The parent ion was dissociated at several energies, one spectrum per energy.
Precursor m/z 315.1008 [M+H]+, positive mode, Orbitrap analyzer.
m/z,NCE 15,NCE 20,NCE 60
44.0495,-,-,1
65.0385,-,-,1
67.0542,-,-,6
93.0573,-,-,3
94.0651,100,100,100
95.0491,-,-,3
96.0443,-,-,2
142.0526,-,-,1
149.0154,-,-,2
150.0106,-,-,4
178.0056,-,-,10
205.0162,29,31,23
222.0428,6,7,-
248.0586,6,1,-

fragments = 205.0162 C10H6ClN2O+; 94.0651 C6H8N+
formula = C16H15ClN4O
smiles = CC(NC(=O)c1cn[nH]c1-c1cccc(Cl)c1)c1ccc[nH]1
